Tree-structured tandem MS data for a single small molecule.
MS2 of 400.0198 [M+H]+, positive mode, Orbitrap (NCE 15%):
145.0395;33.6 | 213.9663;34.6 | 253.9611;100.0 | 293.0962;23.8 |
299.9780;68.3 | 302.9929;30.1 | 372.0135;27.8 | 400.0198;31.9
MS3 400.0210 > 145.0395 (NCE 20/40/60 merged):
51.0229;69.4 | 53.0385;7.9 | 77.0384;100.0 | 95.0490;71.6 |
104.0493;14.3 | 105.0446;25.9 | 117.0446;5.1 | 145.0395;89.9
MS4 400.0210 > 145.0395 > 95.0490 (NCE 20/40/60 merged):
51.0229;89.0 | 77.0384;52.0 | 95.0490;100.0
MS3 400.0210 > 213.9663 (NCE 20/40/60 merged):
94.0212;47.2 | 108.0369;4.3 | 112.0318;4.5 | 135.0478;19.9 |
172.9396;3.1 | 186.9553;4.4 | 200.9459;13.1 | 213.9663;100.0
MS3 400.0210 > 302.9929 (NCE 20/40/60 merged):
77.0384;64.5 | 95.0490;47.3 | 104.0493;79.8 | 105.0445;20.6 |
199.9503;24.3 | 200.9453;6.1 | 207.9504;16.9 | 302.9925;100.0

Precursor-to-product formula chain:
C17H12BrFN5O+ -(C9H7BrFN3)-> C8H5N2O+
Give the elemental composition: C17H11BrFN5O
Proposed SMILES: Cc1c(-c2nc(-c3ccccc3)no2)nnn1-c1ccc(Br)cc1F
